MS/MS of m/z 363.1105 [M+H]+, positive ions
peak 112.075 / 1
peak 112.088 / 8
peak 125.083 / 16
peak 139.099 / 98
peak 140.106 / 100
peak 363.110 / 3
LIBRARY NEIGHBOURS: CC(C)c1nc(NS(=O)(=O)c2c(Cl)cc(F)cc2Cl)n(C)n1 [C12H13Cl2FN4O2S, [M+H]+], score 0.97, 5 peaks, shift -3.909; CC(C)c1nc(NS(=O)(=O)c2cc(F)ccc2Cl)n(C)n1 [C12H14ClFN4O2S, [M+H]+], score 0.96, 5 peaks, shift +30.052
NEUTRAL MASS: 362.1024
FORMULA: C14H17F3N4O2S
PRECURSOR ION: C14H18F3N4O2S+
NAME: 2-methyl-N-[1-methyl-3-(propan-2-yl)-1H-1,2,4-triazol-5-yl]-4-(trifluoromethyl)benzene-1-sulfonamide
SMILES: Cc1cc(C(F)(F)F)ccc1S(=O)(=O)Nc1nc(C(C)C)nn1C
INSTRUMENT: Bruker timsTOF Pro 2
COLLISION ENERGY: 40 eV
CCS: 181.1
